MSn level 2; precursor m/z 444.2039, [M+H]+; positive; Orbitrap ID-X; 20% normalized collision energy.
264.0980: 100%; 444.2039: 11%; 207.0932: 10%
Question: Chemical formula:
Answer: C22H26FN5O4
Question: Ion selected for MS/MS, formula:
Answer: C22H27FN5O4+
Question: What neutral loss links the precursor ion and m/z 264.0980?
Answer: C10H13FN2
Question: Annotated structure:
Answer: c1ccc(N2CCN(C(=O)c3cc4c(=O)n(C)c(=O)n(C)c4n3CCOC)CC2)c(F)c1
